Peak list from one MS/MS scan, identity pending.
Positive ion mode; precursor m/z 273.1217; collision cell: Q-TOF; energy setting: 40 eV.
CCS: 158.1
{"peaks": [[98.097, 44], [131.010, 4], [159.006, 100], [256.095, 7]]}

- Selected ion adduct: [M+H]+
- What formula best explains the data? C13H15F3N2O
- Structure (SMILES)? CC1CCNCC1NC(=O)c1ccc(F)c(F)c1F
- Which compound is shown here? 2,3,4-trifluoro-N-(4-methylpiperidin-3-yl)benzamide
